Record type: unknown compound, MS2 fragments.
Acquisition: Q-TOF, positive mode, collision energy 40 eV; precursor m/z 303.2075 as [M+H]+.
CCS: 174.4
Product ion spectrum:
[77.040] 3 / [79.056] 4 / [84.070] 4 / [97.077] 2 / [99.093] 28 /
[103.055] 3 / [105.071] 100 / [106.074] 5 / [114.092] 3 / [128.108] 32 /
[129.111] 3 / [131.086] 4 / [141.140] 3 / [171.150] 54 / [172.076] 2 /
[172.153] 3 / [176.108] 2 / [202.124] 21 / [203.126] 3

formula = C18H26N2O2
groups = amide; tertiary amine; benzene ring; piperazine
name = 1-{4-[(3-methyloxetan-3-yl)methyl]piperazin-1-yl}-2-(4-methylphenyl)ethan-1-one
smiles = Cc1ccc(CC(=O)N2CCN(CC3(C)COC3)CC2)cc1
